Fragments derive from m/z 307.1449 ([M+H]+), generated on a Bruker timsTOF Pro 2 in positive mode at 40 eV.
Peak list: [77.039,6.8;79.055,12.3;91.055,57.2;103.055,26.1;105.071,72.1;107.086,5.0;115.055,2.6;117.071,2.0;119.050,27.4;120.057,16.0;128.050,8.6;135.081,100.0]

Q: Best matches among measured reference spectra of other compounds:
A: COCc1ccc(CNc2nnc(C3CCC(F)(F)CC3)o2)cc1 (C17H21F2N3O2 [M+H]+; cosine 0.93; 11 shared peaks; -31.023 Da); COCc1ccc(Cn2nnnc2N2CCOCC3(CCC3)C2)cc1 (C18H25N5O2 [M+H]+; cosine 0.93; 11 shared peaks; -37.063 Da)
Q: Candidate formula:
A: C19H18N2O2
Q: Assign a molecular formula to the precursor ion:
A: C19H19N2O2+
Q: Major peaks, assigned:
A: 135.081 C9H11O+; 105.071 C8H9+; 91.055 C7H7+
Q: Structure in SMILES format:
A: COCc1ccc(CNC(=O)c2nccc3ccccc23)cc1
